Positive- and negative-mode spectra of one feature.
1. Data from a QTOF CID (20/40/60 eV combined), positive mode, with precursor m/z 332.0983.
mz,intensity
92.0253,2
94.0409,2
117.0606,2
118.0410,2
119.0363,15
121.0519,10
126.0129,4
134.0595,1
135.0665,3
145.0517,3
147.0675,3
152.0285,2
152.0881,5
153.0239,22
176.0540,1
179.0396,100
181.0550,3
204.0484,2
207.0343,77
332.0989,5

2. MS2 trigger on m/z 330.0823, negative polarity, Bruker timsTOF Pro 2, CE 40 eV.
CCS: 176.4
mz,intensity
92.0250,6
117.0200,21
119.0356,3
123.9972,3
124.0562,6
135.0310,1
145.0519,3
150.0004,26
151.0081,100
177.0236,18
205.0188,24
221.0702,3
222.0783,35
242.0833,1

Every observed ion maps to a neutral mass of 331.0910 from 332.0983 as [M+H]+; 331.0896 from 330.0823 as [M-H]-.
Q: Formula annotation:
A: C15H14FN5OS
Q: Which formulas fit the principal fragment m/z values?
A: from the [M+H]+ precursor, 207.0343 C8H7N4OS+, 152.0881 C9H11FN+
Q: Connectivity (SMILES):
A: Cc1ccc(NC(=O)C(C)Sc2ncnc3[nH]cnc23)c(F)c1
